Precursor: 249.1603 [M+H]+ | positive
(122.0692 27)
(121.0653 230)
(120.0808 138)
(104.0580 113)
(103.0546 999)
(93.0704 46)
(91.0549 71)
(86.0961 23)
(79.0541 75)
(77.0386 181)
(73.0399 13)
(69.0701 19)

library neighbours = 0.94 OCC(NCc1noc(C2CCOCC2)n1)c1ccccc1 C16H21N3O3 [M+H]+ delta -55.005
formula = C14H20N2O2
fragments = 121.0653 C8H9O+, 120.0808 C8H10N+, 103.0546 C8H7+, 93.0704 C7H9+, 91.0549 C7H7+, 79.0541 C6H7+, 77.0386 C6H5+
groups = alcohol, urea, benzene ring
smiles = O=C(NCCC1CC1)NC(CO)c1ccccc1
name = 3-(2-cyclopropylethyl)-1-(2-hydroxy-1-phenylethyl)urea
instrument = Bruker timsTOF Pro 2
collision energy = 40 eV
ccs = 159.1
